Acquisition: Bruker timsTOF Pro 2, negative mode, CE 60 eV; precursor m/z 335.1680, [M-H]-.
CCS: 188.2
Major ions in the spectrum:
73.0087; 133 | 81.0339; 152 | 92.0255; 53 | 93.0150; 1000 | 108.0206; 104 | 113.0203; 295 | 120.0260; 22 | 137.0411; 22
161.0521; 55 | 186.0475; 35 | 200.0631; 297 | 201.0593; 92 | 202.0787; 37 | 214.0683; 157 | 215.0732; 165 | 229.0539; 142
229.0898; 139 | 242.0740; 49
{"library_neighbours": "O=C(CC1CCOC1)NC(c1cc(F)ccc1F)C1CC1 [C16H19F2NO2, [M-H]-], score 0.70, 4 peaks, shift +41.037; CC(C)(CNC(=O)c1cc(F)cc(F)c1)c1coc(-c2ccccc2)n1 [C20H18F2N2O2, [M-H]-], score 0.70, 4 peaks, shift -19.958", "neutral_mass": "336.1762", "formula": "C17H22F2N4O", "smiles": "CC(c1cc(F)ccc1F)N(C)C(=O)Nc1cnn(C(C)(C)C)c1", "name": "3-(1-tert-butyl-1H-pyrazol-4-yl)-1-[1-(2,5-difluorophenyl)ethyl]-1-methylurea"}
